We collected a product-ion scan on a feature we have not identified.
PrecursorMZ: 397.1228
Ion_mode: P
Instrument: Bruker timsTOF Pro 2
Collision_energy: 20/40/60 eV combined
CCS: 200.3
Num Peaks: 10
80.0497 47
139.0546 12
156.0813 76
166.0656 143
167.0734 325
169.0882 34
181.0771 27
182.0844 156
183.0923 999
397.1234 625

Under [M+H]+, neutral M equals 397.1228 - 1.0073 = 396.1155 Da.
formula_candidates=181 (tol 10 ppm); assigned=C21H20N2O4S; error=+2.9 ppm; rdbe=13
Working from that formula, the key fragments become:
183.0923 C12H11N2+, loss of C9H10O4S
166.0656 C12H8N+, loss of C9H13NO4S
80.0497 C5H6N+, loss of C16H15NO4S
Correct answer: O=S(=O)(NC(c1ccccc1)c1ccncc1)c1ccc2c(c1)OCCCO2 with formula C21H20N2O4S
